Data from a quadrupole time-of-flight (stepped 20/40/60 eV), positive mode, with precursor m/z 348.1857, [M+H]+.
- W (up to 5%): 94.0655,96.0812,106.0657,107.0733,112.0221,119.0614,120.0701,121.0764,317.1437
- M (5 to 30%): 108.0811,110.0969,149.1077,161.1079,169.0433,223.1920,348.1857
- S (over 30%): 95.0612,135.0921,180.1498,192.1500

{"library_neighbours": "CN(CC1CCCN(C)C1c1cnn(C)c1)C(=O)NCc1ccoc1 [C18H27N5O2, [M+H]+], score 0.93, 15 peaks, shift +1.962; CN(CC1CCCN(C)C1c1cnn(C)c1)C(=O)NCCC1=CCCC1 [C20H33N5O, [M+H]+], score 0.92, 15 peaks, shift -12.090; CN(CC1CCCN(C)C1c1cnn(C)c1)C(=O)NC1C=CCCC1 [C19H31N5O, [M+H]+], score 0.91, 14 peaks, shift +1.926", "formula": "C17H25N5OS", "smiles": "CN(CC1CCCN(C)C1c1cnn(C)c1)C(=O)Nc1ccsc1"}
